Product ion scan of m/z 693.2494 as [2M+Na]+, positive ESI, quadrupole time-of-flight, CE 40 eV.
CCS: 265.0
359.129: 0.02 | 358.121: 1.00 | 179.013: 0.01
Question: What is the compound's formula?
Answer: C16H21N3O3S
Question: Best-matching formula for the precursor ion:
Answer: C32H42N6NaO6S2+
